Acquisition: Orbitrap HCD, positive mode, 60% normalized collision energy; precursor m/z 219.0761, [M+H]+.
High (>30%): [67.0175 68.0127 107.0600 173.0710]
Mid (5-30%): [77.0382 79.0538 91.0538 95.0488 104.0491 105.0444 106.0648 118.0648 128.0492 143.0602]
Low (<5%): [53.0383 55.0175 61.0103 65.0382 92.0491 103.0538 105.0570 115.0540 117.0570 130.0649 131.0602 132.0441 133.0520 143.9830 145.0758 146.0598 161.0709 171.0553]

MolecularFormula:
C11H10N2O3
Which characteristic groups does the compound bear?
carboxylic acid; lactam; benzene ring
Top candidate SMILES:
O=C(O)CC1=NN(c2ccccc2)C(=O)C1
